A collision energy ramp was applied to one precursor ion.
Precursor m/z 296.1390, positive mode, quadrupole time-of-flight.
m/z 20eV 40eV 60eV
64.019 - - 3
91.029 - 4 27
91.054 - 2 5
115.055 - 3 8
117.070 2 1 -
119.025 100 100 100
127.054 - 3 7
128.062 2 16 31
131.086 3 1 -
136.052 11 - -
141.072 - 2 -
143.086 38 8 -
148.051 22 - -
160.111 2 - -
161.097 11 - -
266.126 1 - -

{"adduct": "[M+H]+", "fragments": "161.097 C11H13O+; 148.051 C7H6N3O+; 143.086 C11H11+; 136.052 C6H6N3O+; 128.062 C10H8+; 119.025 C6H3N2O+; 91.029 C5H3N2+", "formula": "C17H17N3O2", "smiles": "C(=O)(NCC1CCOC1c1ccccc1)c1c[nH]c(C#N)c1"}
